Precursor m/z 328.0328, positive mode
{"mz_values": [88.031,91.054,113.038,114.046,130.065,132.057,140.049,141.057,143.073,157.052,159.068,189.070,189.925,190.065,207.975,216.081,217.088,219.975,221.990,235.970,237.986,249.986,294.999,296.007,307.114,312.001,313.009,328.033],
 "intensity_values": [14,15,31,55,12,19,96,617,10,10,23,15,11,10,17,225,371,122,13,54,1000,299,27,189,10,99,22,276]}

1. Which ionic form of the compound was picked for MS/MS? [M+H]+
2. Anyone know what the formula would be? C17H14BrNO
3. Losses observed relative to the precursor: CH4O (methanol) to 296.007; C6H6 (benzene) to 249.986
4. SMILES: n1c(OC)c(Cc2ccccc2)cc2ccc(Br)cc12
5. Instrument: Orbitrap ID-X, MSn scans merged into one pseudo-MS2
6. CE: NCE 20/40/45/60 merged
